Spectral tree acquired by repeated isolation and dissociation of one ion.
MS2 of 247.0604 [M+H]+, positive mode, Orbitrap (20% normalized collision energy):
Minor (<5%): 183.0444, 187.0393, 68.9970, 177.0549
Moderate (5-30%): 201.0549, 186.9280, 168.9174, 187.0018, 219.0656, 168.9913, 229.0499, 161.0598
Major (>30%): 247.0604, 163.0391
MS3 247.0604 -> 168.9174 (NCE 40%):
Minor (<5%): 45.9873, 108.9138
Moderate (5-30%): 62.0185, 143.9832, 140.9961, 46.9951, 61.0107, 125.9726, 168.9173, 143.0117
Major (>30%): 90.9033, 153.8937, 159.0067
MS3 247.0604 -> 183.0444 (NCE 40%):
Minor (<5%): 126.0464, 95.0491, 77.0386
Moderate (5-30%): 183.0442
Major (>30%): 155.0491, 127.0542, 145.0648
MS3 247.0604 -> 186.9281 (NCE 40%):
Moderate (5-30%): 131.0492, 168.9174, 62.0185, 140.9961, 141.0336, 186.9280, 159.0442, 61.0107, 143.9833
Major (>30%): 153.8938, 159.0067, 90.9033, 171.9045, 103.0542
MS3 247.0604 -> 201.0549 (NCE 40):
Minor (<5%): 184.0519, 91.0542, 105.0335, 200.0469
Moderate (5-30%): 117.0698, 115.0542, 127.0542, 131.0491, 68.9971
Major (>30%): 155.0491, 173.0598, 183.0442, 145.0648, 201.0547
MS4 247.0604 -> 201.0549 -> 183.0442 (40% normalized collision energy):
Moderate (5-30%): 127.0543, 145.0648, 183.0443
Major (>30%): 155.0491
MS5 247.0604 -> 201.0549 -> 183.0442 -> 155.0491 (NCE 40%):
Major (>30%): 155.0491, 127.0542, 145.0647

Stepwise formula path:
C13H11O5+ -(CH4O3)-> C12H7O2+
C13H11O5+ -(CH2O2)-> C12H9O3+ -(H2O)-> C12H7O2+ -(CO)-> C11H7O+
{"formula": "C13H10O5", "np_class": "Shikimates and Phenylpropanoids / Styrylpyrones / Kavalactones and derivatives", "smiles": "O=c1cc(O)cc(C=Cc2ccc(O)c(O)c2)o1", "name": "hispidin", "reported_from": "Inonotus hispidus, Phellinus linteus, among others"}
